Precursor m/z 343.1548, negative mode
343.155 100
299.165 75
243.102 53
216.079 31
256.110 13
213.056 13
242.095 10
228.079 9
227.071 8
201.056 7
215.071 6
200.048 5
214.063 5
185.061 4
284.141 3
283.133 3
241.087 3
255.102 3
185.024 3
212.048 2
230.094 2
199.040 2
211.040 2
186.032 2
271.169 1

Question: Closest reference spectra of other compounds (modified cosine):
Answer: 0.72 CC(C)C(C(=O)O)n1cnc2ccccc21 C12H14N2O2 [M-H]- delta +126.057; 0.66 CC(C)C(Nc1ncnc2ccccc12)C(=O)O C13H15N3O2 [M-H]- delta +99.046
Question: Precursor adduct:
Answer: [M-H]-
Question: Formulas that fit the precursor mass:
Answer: C20H24O5 (-0.9 ppm), C13H30ClN2O4P (-3.2 ppm), C13H21F5N4O (-4.3 ppm), C9H26ClN8O2P (+4.6 ppm), C21H20N4O (-4.8 ppm); 28 CHNOPSFCl formulas within 5 ppm
Question: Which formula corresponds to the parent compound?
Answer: C20H24O5
Question: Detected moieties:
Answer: lactone, ketone, phenol, benzene ring
Question: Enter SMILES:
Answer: CC(C)c1cc2c(c(O)c1O)C13CCCC(C)(C)C1C(OC3=O)C2=O
Question: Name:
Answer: Galdosol
Question: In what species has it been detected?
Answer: Salvia canariensis, Salvia officinalis, Salvia mellifera and 1 more
Question: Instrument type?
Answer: Orbitrap ID-X, MSn scans merged into one pseudo-MS2
Question: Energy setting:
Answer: merged NCE 20/40/60
